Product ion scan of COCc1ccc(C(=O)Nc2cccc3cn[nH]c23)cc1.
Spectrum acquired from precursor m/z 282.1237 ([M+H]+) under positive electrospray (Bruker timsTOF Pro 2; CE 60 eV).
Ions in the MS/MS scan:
**Abundant [over 30%]** 89.0392 [C7H5+]
**Less abundant [5 to 30%]** 90.0465 [C7H6+] 152.0628 179.0674
**Low abundance [up to 5%]** 149.0605 [C9H9O2+] 151.0550 193.0846 165.0705 192.0810 167.0739 118.0422 191.0733 177.0626 220.0878 [C14H10N3+]
